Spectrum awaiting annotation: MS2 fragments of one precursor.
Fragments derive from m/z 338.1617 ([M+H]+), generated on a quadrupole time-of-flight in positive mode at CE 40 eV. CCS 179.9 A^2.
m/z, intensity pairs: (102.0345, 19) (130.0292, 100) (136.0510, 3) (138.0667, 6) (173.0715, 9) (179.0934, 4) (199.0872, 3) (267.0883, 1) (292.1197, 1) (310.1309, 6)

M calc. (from [M+H]+): 338.1617 - 1.0073 = 337.1544 Da
Mass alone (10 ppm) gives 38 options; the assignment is C18H19N5O2, error +1.6 ppm, RDBE 12.
Assigned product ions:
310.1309 C16H16N5O2+, loss of ethylene (C2H4)
173.0715 C10H9N2O+, loss of C8H11N3O
138.0667 C6H8N3O+, loss of C12H12N2O
130.0292 C8H4NO+, loss of C10H16N4O
102.0345 C7H4N+, loss of C11H16N4O2
Suggested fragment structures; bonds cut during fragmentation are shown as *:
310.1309 *Oc1ccnc(N2CCN(C(=O)c3cccc(C#N)c3)CC2)n1
138.0667 *N(*)c1nccc(OCC)n1
130.0292 *C(=O)c1cccc(C#N)c1
102.0345 *c1cccc(C#N)c1
Hit: 3-[4-(4-ethoxypyrimidin-2-yl)piperazine-1-carbonyl]benzonitrile, C18H19N5O2, CCOc1ccnc(N2CCN(C(=O)c3cccc(C#N)c3)CC2)n1
